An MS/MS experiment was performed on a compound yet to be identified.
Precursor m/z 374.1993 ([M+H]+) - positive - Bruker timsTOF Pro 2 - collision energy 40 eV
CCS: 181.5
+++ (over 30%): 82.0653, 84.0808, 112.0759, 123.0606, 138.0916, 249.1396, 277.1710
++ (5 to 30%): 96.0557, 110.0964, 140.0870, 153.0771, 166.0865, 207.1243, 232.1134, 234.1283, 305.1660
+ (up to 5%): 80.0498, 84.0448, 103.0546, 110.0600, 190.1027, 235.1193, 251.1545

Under [M+H]+, neutral M equals 374.1993 - 1.0073 = 373.1920 Da.
Note: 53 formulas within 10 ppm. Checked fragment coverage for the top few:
C16H25F2N5O3 -1.4 ppm, 97%
C19H24FN5O2 +1.7 ppm, 100%
C17H29FN3O3P -2.8 ppm, 89%
C16H28FN5O2S -7.4 ppm, 94%
Top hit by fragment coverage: C19H24FN5O2 [+1.7 ppm, RDBE 10]
Sub-formulas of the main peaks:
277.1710 C16H22FN2O+, loss of C3H3N3O
138.0916 C8H12NO+, loss of C11H13FN4O
123.0606 C8H8F+, loss of C11H17N5O2
112.0759 C6H10NO+, loss of C13H15FN4O
82.0653 C5H8N+, loss of C14H17FN4O2
Hit: N-[2-(2-fluorophenyl)ethyl]-1-[2-(1H-1,2,4-triazol-1-yl)propanoyl]piperidine-4-carboxamide, C19H24FN5O2, CC(C(=O)N1CCC(C(=O)NCCc2ccccc2F)CC1)n1cncn1
